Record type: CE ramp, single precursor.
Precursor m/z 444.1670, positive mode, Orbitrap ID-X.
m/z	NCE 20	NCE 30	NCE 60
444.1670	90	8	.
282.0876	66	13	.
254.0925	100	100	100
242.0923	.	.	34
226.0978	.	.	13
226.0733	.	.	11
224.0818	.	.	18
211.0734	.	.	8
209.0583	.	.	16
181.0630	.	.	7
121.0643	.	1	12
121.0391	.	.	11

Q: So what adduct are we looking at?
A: [M+H]+
Q: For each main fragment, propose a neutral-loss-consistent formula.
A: 254.0925 C14H12N3O2+, 242.0923 C13H12N3O2+, 226.0978 C13H12N3O+, 224.0818 C13H10N3O+, 209.0583 C12H7N3O+, 121.0643 C8H9O+
Q: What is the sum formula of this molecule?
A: C24H21N5O4
Q: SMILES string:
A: CCOc1cccc(-c2noc(Cn3ccn4nc(-c5cccc(OC)c5)cc4c3=O)n2)c1
Q: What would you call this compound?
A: 5-{[3-(3-ETHOXYPHENYL)-1,2,4-OXADIAZOL-5-YL]METHYL}-2-(3-METHOXYPHENYL)-4H,5H-PYRAZOLO[1,5-A]PYRAZIN-4-ONE
